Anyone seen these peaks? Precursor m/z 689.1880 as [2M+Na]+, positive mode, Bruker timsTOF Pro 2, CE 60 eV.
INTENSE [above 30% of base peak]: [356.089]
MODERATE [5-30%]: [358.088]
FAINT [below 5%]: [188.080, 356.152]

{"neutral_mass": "333.0993", "formula": "C15H16ClN5O2", "smiles": "Cn1cnc2c(c1=O)CCN(C(=O)NCc1ccc(Cl)cn1)C2", "name": "N-[(5-chloropyridin-2-yl)methyl]-3-methyl-4-oxo-3H,4H,5H,6H,7H,8H-pyrido[3,4-d]pyrimidine-7-carboxamide"}
